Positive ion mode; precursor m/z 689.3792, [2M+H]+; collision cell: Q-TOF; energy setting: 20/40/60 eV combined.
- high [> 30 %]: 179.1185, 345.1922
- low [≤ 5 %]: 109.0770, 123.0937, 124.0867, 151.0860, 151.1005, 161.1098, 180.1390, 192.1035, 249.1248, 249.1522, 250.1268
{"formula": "C18H24N4O3", "smiles": "CCn1cc(C2OCCCC2NC(=O)c2noc3c2CCCC3)cn1"}
